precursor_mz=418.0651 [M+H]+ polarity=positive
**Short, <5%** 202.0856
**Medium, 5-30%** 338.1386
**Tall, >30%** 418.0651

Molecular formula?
C20H20BrNO4
Functional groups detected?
methoxy, benzene ring, pyridine, aryl bromide
SMILES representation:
C(c1cc(OC)c(OC)cc1Br)c1nccc2cc(OC)c(OC)cc12
Which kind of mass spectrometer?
Orbitrap ID-X
CE:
NCE 20%
